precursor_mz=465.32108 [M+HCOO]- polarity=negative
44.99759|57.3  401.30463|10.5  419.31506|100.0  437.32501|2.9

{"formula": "C26H44O4", "neutral_losses": "CH2O2 (formic acid from the adduct) to 419.31506", "smiles": "OC1CCC2(C)C(C1)C(CC)C(O)C1C3CCC(C(C)CCC(=O)O)C3(C)CCC12", "name": "Obeticholic acid", "instrument": "Orbitrap ID-X", "collision_energy": "NCE 60"}
